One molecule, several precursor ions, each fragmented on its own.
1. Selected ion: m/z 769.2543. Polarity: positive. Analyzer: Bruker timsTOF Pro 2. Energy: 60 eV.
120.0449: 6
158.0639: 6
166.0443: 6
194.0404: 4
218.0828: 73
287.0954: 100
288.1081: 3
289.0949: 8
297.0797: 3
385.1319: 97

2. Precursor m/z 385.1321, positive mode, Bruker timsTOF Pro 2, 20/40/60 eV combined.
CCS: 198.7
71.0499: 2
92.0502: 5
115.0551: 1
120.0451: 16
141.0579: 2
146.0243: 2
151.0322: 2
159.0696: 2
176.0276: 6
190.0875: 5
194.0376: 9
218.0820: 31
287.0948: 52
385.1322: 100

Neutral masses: 384.1235 from 769.2543 as [2M+H]+; 384.1248 from 385.1321 as [M+H]+.
{"formula": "C21H21ClN2O3", "fragments": "from the [2M+H]+ precursor, 385.1319 C21H22ClN2O3+, 287.0954 C16H16ClN2O+, 218.0828 C12H12NO3+, 120.0449 C7H6NO+", "smiles": "O=C(Nc1cccc(C(=O)N2CCc3ccc(Cl)cc3C2)c1)C1CCCO1", "name": "N-[3-(7-chloro-1,2,3,4-tetrahydroisoquinoline-2-carbonyl)phenyl]oxolane-2-carboxamide"}
